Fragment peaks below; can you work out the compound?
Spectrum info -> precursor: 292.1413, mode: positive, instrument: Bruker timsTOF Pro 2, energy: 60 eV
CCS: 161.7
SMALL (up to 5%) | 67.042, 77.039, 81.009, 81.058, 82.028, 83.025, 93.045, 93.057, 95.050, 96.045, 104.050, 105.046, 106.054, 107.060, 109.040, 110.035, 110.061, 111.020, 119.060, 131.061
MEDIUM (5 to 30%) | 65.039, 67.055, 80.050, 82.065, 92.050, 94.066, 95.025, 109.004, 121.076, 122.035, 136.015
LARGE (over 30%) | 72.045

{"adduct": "[M+H]+", "precursor_ion": "C13H18N5O3+", "formula": "C13H17N5O3", "rdbe": "8", "groups": "urea; piperidine", "name": "N,N-dimethyl-4-[3-(1,3-oxazol-4-yl)-1,2,4-oxadiazol-5-yl]piperidine-1-carboxamide", "smiles": "CN(C)C(=O)N1CCC(c2nc(-c3cocn3)no2)CC1"}
